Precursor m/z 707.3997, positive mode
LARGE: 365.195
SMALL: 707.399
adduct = [2M+Na]+
neutral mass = 342.2056
formula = C19H26N4O2
precursor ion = C38H52N8NaO4+
fragments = 365.195 C19H26N4NaO2+
rdbe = 9
instrument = Bruker timsTOF Pro 2
collision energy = 20 eV
ccs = 262.2
